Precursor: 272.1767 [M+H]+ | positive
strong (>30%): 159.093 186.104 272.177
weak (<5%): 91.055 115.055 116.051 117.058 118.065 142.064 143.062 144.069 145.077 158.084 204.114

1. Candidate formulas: C14H26NO2P (-2.6 ppm), C16H21N3O (+3.5 ppm), C10H23F2N3O3 (-4.9 ppm), C9H18FN9 (+9.2 ppm); 9 CHNOPSFCl formulas within 10 ppm
2. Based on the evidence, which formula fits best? C16H21N3O
3. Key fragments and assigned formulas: 186.104 C11H12N3+, 145.077 C9H9N2+, 143.062 C9H7N2+
4. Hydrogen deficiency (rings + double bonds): 8
5. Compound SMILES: Cc1cccc2c(N3CCOC(C)(C)C3C)ncnc12
6. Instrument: Bruker timsTOF Pro 2
7. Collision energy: 20/40/60 eV combined
8. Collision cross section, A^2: 161.5
